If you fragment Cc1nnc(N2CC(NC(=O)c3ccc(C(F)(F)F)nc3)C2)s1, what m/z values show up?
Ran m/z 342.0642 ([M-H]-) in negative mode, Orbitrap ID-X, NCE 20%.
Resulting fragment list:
41.9980  33 <CNO->
57.9751  52
114.0125  60 <C3H4N3S->
146.0215  247
167.0388  47
189.0272  29
195.0336  101
215.0428  279
342.0630  1000 <C13H11F3N5OS->
